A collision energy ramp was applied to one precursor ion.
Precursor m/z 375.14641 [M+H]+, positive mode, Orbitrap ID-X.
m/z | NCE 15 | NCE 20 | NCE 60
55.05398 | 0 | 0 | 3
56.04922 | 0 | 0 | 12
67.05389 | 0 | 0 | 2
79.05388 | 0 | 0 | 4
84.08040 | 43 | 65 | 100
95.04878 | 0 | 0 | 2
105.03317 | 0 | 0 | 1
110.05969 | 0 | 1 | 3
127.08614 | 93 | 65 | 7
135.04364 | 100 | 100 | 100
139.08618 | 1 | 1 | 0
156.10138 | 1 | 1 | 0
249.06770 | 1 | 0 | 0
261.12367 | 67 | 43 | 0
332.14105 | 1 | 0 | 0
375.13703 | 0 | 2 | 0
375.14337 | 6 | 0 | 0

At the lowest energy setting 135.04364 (C8H7O2+) is the base peak; at the highest, 84.08040 (C5H10N+) is.
{"fragments": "261.12367 C14H17N2O3+; 135.04364 C8H7O2+; 127.08614 C6H11N2O+; 84.08040 C5H10N+; 56.04922 C3H6N+", "formula": "C18H19FN4O4", "smiles": "O=C(NCc1ccc2c(c1)OCO2)N1CCCC(Oc2ncc(F)cn2)C1"}
